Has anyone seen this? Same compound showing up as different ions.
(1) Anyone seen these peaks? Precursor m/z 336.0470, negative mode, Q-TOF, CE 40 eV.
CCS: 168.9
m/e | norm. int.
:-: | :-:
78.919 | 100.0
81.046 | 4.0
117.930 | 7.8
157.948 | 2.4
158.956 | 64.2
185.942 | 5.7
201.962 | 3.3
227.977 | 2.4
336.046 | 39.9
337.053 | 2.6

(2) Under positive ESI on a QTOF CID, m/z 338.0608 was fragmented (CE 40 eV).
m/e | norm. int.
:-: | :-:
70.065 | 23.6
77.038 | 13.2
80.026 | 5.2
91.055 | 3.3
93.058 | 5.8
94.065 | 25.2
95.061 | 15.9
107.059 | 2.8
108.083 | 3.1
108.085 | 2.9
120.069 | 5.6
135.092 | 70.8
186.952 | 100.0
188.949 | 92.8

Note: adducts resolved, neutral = 337.0543 from 336.0470 as [M-H]-, 337.0535 from 338.0608 as [M+H]+.
FORMULA: C13H16BrN5O
FRAGMENTS: from the [M-H]- precursor, 201.962 C5H5BrN3O-, 158.956 C4H4BrN2-, 81.046 C4H5N2-, 78.919 Br-
SMILES: Cc1n[nH]c(C(=O)N2CCCC2c2cnn(C)c2)c1Br
